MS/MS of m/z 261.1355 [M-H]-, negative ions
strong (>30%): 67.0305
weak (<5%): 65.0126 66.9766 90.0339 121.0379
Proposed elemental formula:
C13H18N4O2
Formula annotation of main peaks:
67.0305 C3H3N2-
Inferred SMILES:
CC(Cn1cccn1)(NC(=O)C1CC=CC1)C(N)=O
Instrument:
Bruker timsTOF Pro 2
Collision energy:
60 eV
Collision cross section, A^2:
158.6
